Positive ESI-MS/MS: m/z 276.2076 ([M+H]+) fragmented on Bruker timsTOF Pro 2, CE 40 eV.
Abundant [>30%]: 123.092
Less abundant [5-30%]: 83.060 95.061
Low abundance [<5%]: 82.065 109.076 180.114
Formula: C16H25N3O
Smiles: Cn1cc(C(C)(C)C(=O)N2CC(C)(C)C2C2CC2)cn1
